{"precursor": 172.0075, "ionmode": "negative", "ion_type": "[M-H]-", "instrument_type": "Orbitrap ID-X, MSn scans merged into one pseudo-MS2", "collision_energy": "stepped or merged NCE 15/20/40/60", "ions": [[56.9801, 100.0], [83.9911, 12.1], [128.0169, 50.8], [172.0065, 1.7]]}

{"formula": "C6H7NO3S", "precursor_ion": "C6H6NO3S-", "fragments": "128.0169 C5H6NOS-; 83.9911 C3H2NS-", "rdbe": "4", "groups": "carboxylic acid, alcohol, thiazole", "smiles": "CC(O)c1ncc(C(=O)O)s1"}
